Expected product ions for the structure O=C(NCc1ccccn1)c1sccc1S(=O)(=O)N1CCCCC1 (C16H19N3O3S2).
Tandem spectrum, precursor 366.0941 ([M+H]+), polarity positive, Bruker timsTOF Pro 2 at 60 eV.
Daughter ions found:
big peaks (30-100%): 92.0506; 174.9524
mid-size peaks (5-30%): 214.0203; 84.0817; 201.9636; 172.0225; 83.0738; 155.0611; 199.0332; 109.9830; 86.9909; 82.0661; 157.9498; 110.9907; 130.9627; 102.9681; 171.9530; 158.9576; 125.9775; 126.9848
Ion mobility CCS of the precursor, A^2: 180.1
